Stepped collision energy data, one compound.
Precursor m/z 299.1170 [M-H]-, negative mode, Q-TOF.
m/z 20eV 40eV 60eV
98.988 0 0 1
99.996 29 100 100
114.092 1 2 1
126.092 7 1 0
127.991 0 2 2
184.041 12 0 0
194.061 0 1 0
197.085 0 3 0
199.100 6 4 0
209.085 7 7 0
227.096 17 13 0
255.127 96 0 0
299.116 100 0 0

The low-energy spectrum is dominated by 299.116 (C14H20ClN2O3-), the high-energy spectrum by 99.996 (C4H3ClN-).
Fragmentation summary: 255.127 C13H20ClN2O-, 227.096 C11H16ClN2O-, 99.996 C4H3ClN-. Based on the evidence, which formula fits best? C14H21ClN2O3. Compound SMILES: CCn1cc(Cl)cc1C(=O)N(CC(=O)O)CC(C)(C)C.
